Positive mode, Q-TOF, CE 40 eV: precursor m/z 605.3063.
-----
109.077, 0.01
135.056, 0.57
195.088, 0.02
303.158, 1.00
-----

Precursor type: [2M+H]+. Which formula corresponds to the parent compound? C14H18N6O2. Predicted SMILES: C1CC(c2nc(=O)[nH][nH]2)CCN1C(=O)c1cnn(C2CC2)c1. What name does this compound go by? 5-[1-(1-cyclopropyl-1H-pyrazole-4-carbonyl)piperidin-4-yl]-2,3-dihydro-1H-1,2,4-triazol-3-one.
